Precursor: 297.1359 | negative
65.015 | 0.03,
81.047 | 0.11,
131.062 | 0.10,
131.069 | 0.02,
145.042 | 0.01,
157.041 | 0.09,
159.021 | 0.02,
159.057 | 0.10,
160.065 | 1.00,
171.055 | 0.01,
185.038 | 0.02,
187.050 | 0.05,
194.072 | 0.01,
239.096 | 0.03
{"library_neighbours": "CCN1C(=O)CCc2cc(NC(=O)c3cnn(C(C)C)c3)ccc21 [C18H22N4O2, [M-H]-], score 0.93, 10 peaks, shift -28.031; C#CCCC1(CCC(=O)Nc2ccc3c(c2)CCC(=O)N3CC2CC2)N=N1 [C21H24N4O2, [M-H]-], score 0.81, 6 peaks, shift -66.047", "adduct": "[M-H]-", "neutral_mass": "298.1430", "formula": "C16H18N4O2", "fragments": "239.096 C13H11N4O-; 187.050 C10H7N2O2-; 160.065 C9H8N2O-; 159.057 C9H7N2O-; 157.041 C9H5N2O-; 131.062 C8H7N2-; 81.047 C4H5N2-; 65.015 C3HN2-", "smiles": "C(C)N1C(=O)CCc2cc(NC(=O)c3cnn(C)c3)ccc21", "instrument": "Bruker timsTOF Pro 2", "collision_energy": "60 eV", "ccs": "180.3"}
